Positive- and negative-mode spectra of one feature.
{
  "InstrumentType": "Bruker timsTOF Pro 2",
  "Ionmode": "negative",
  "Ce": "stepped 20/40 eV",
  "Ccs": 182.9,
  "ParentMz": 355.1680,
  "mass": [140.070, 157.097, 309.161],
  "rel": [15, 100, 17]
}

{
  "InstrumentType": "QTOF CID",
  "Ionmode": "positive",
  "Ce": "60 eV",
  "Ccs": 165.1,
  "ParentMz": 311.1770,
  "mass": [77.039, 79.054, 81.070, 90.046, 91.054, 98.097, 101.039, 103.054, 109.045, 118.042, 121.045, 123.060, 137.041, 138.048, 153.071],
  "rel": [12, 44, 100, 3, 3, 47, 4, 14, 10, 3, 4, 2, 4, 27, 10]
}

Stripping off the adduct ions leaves 310.1698 from 355.1680 as [M+HCOO]-, 310.1697 from 311.1770 as [M+H]+.
Question: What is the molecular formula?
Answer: C16H23FN2O3
Question: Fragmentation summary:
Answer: from the [M+HCOO]- precursor, 309.161 C16H22FN2O3-; 157.097 C7H13N2O2-
Question: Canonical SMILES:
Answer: COc1cc(CCNC(=O)NC2CCCCC2O)ccc1F
